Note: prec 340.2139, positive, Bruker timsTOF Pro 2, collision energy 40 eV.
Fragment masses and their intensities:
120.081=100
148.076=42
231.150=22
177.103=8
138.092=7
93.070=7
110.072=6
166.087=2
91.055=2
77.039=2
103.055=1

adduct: [M+H]+
formula: C19H25N5O
smiles: CC(C)c1ccc(C(=O)N2CCC(N(C)c3cccnn3)CC2)nc1
name: N-methyl-N-{1-[5-(propan-2-yl)pyridine-2-carbonyl]piperidin-4-yl}pyridazin-3-amine
